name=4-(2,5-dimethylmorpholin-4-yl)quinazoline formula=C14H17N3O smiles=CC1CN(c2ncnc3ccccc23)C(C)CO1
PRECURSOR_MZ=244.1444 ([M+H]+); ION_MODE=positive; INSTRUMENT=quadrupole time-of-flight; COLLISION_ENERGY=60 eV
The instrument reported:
# S (30-100%)
129.0453 117.0576 118.0530 102.0342 144.0684 131.0619 170.0718
CCS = 153.6
